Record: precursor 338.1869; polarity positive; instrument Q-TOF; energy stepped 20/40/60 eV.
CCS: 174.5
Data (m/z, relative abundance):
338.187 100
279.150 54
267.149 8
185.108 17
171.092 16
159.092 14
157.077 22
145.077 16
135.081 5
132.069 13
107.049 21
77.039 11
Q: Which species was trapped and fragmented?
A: [M+H]+
Q: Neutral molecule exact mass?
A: 337.1790
Q: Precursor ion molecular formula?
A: C20H24N3O2+
Q: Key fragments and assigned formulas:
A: 279.150 C18H19N2O+; 157.077 C10H9N2+; 107.049 C7H7O+
Q: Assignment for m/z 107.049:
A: C7H7O+
Q: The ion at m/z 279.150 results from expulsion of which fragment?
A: C2H5NO
Q: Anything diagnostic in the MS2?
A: 77.039 = phenyl
Q: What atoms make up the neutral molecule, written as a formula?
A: C20H23N3O2
Q: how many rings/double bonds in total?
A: 11
Q: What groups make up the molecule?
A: amide; benzene ring; imidazole
Q: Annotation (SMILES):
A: CC(=O)NCCc1nc2ccccc2n1CCCOc1ccccc1
Q: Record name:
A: N-{2-[1-(3-phenoxypropyl)-1H-1,3-benzodiazol-2-yl]ethyl}acetamide
